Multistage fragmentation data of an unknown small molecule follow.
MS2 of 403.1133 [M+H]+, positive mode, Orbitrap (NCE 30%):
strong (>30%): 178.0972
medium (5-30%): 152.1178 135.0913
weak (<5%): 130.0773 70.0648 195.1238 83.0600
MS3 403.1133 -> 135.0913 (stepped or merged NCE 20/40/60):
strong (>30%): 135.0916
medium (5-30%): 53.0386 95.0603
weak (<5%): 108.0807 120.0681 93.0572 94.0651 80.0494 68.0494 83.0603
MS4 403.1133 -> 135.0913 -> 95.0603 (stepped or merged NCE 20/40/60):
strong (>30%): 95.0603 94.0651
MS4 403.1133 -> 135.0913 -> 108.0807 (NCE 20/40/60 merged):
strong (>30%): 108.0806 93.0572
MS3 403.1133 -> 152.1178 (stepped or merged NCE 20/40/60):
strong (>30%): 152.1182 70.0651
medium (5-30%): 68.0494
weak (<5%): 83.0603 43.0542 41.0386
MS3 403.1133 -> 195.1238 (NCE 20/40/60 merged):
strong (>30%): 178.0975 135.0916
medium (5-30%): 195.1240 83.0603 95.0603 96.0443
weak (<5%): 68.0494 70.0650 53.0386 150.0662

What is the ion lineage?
C19H24BrN4O+ -(C11H13BrN2O)-> C8H11N2+ -(C3H4)-> C5H7N2+
C19H24BrN4O+ -(C11H13BrN2O)-> C8H11N2+ -(CHN)-> C7H10N+
C19H24BrN4O+ -(C11H10BrNO)-> C8H14N3+
C19H24BrN4O+ -(C10H9Br)-> C9H15N4O+
1. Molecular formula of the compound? C19H23BrN4O
2. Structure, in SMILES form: Cc1cnn(C2CCN(C(=O)NCC3(c4cccc(Br)c4)CC3)C2)c1
